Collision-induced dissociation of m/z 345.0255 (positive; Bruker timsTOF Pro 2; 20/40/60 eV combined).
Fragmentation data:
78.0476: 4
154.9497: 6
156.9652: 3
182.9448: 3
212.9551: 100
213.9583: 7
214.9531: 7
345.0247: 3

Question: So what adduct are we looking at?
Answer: [M+H]+
Question: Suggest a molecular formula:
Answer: C13H14BrFN2O3
Question: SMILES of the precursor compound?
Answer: NC(=O)C1CC(F)CN1Cc1cc2c(cc1Br)OCO2
